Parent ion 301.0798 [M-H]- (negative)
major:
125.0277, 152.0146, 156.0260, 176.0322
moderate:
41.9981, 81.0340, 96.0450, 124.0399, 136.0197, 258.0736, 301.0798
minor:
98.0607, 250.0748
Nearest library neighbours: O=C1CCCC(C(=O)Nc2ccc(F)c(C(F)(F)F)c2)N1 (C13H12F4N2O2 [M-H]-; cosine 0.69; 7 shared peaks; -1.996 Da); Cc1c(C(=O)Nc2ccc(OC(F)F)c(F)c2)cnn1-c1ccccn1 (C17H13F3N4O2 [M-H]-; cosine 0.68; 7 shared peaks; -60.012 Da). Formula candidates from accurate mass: C12H24Cl2O2S (-1.1 ppm), C13H13F3N2O3 (-2.5 ppm), C14H17F2O3P (-4.2 ppm); 28 CHNOPSFCl formulas within 5 ppm. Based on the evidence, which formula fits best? C13H13F3N2O3. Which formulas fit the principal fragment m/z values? 258.0736 C12H11F3NO2-; 125.0277 C6H4FNO-; 124.0399 C6H6NO2-; 96.0450 C5H6NO-; 41.9981 CNO-. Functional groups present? amide, lactam, benzene ring, aryl fluoride. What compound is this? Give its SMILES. O=C1CCCC(C(=O)Nc2ccc(OC(F)F)c(F)c2)N1. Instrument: Orbitrap ID-X. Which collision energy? NCE 45%.
